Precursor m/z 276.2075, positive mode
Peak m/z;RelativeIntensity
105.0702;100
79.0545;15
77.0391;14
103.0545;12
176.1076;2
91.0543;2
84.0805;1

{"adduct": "[M+H]+", "candidate_formulas": "C16H25N3O (+1.7 ppm), C13H26FN3O2 (-2.5 ppm), C14H30NO2P (-4.3 ppm), C9H22FN9 (+7.3 ppm); 5 CHNOPSFCl formulas within 10 ppm", "formula": "C16H25N3O", "fragments": "105.0702 C8H9+; 79.0545 C6H7+; 77.0391 C6H5+", "diagnostic_ions": "77.0391 = phenyl", "smiles": "C(CN1CCN(C)CC1)NC(=O)Cc1ccccc1C", "instrument": "Bruker timsTOF Pro 2", "collision_energy": "60 eV", "ccs": "168.1"}
